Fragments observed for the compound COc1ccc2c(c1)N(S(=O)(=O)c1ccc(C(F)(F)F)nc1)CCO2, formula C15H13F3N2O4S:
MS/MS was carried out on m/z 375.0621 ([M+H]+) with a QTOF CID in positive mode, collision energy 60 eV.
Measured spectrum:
77.0392; 9
78.0357; 6
79.0549; 5
80.0500; 6
93.0581; 6
94.0417; 4
95.0496; 7
100.0123; 7
104.0500; 9
108.0211; 7
109.0654; 11
121.0526; 14
123.0448; 4
127.0233; 52
136.0759; 8
137.0600; 14
144.0260; 13
147.0294; 100
149.0474; 31
164.0716; 5
